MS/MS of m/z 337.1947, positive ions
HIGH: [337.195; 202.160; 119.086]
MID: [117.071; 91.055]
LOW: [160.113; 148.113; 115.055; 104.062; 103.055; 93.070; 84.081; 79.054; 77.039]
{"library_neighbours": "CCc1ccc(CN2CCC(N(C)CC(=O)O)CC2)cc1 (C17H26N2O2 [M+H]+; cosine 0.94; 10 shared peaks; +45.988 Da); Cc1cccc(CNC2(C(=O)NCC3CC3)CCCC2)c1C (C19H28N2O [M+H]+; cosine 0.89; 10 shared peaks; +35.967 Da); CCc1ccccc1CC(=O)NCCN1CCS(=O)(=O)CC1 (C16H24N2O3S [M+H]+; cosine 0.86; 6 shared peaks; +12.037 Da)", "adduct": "[M+H]+", "candidate_formulas": "C18H28N2O2S (+0.8 ppm), C20H29ClO2 (+5.4 ppm), C10H25ClN10O (-8.1 ppm); 32 CHNOPSFCl formulas within 10 ppm", "formula": "C18H28N2O2S", "fragments": "202.160 C14H20N+; 119.086 C9H11+; 117.071 C9H9+; 103.055 C8H7+; 91.055 C7H7+", "diagnostic_ions": "91.055 = benzyl/tropylium; 77.039 = phenyl", "rdbe": "6", "groups": "sulfone; tertiary amine; benzene ring; piperidine", "smiles": "Cc1ccc(CCN2CCC(N3CCS(=O)(=O)CC3)CC2)cc1", "instrument": "Bruker timsTOF Pro 2", "collision_energy": "20/40/60 eV combined", "ccs": "177.9"}
